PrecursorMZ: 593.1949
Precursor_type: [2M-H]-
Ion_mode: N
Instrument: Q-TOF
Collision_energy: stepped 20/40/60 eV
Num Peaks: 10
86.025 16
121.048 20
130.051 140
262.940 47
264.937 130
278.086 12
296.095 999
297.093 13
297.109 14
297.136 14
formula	C14H16FNO5
precursor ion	C28H31F2N2O10-
fragments	130.051 C5H8NO3-
groups	carboxylic acid, amide, benzene ring, aryl fluoride
smiles	O=C(O)CC(NC(=O)C1COCCO1)c1ccc(F)cc1
